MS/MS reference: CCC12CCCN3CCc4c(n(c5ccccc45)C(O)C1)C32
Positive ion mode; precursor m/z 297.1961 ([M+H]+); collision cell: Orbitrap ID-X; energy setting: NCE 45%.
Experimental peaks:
222.128	999	C16H16N+
236.144	886	C17H18N+
297.197	701	C19H25N2O+
152.107	608	C9H14NO+
210.128	558	C15H16N+
144.081	499	C10H10N+
279.186	491	C19H23N2+
84.081	297	C5H10N+
268.169	241	C18H22NO+
221.120	223	C16H15N+
44.049	216	C2H6N+
